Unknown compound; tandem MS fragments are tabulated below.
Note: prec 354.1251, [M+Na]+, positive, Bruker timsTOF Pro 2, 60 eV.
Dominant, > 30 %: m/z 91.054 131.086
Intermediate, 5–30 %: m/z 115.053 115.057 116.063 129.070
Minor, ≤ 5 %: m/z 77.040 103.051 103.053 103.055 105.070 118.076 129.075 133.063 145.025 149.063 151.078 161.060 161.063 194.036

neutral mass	331.1354
fragments	131.086 C10H11+, 116.063 C9H8+, 115.053 C9H7+, 91.054 C7H7+
diagnostic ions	91.054 = benzyl/tropylium
formula	C17H21N3O2S
rdbe	9
smiles	Cc1ccc2c(c1)CCC2NS(=O)(=O)c1cnn(C2CCC2)c1
